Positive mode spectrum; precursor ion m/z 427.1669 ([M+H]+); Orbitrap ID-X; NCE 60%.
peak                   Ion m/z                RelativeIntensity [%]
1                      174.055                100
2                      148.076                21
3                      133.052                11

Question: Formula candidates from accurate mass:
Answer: C23H23FN2O5 (+1.2 ppm), C17H27N6O3PS (-1.6 ppm), C19H28ClN4O3P (+2.0 ppm); 92 CHNOPSFCl formulas within 5 ppm
Question: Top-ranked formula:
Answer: C23H23FN2O5
Question: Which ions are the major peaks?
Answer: 174.055 C10H8NO2+; 148.076 C9H10NO+
Question: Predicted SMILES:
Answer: COc1ccc2c(c1)c(C(=O)Nc1cc(C(=O)OC(C)(C)C)ccc1F)cn2C(C)=O
Question: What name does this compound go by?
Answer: CBP/p300-IN-1
